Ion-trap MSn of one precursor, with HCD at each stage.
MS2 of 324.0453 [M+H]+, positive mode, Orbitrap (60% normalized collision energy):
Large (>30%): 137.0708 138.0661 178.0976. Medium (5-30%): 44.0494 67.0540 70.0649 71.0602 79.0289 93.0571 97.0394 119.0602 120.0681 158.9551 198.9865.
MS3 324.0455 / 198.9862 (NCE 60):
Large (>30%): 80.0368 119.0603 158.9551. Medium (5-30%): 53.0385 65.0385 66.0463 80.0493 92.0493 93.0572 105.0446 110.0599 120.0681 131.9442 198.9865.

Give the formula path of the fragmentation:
C12H15BrN5O+, minus C5H7N3O gives C7H8BrN2+
Q: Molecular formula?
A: C12H14BrN5O
Q: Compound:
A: 4-{3-[(4-bromo-1H-pyrazol-1-yl)methyl]azetidin-1-yl}-6-methoxypyrimidine
Q: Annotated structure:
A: n1cc(Br)cn1CC1CN(c2cc(OC)ncn2)C1
